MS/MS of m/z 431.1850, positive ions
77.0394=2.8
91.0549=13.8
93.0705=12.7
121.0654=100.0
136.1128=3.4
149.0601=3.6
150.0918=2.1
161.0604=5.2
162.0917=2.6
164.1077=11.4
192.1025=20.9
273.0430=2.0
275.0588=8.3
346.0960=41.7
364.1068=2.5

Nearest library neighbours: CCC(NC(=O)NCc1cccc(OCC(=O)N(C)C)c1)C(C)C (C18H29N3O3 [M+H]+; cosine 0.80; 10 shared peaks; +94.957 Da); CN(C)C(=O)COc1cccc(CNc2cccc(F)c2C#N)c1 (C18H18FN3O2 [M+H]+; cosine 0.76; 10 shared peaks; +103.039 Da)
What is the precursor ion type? [M+H]+
Possible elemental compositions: C22H27ClN4O3 (+1.3 ppm), C14H25F3N6O6 (-2.4 ppm), C17H27ClF4N4O2 (+4.3 ppm), C11H26F4N6O7 (-5.1 ppm), C18H31ClN6S2 (+8.6 ppm); 165 CHNOPSFCl formulas within 10 ppm
What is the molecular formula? C22H27ClN4O3
Calculated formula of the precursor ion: C22H28ClN4O3+
Fragment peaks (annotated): 346.0960 C17H17ClN3O3+; 275.0588 C14H12ClN2O2+; 192.1025 C11H14NO2+; 164.1077 C10H14NO+; 161.0604 C10H9O2+; 121.0654 C8H9O+; 93.0705 C7H9+; 91.0549 C7H7+
What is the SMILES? CN(C)C(=O)COc1cccc(CNc2ncc(C(=O)N3CCCCC3)cc2Cl)c1
Instrument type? Bruker timsTOF Pro 2
CE: 40 eV
Collision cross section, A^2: 199.8
